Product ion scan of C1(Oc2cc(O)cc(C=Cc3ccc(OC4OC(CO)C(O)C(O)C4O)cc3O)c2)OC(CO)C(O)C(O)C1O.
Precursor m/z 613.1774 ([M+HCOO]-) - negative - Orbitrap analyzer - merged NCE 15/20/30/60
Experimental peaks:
[159.0448,145] C10H7O2-
[175.0760,434]
[199.0758,399] C13H11O2-
[201.0550,224] C12H9O3-
[225.0549,428] C14H9O3-
[243.0651,1000] C14H11O4-
[405.1166,360] C20H21O9-
[567.1696,204] C26H31O14-
